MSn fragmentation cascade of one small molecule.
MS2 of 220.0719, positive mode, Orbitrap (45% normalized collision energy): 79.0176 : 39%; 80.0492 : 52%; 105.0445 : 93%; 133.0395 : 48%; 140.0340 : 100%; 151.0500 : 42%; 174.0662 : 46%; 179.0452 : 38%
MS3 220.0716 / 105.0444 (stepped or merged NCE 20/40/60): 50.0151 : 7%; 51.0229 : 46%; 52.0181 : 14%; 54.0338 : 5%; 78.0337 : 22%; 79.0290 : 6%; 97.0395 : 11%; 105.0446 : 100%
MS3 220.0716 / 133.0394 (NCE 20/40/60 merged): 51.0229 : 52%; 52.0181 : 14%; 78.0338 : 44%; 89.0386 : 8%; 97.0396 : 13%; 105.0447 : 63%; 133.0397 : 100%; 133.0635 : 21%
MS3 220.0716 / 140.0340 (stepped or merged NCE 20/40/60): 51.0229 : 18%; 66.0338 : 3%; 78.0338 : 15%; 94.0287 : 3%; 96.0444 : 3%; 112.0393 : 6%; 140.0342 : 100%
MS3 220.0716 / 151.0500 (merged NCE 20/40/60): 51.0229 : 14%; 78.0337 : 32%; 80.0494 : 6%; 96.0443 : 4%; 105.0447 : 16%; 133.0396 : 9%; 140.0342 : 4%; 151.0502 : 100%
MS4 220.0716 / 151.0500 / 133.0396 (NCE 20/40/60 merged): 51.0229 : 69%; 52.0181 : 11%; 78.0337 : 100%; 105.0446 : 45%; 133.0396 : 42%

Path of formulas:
C10H10N3O3+, minus C4H4N2 gives C6H6NO3+
Ionized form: [M+H]+
Assigned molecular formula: C10H9N3O3
Structure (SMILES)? C(=O)(O)c1ccc(=O)n(-c2cnn(C)c2)c1
Proper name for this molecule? 1-(1-methyl-1H-pyrazol-4-yl)-6-oxo-1,6-dihydropyridine-3-carboxylic acid
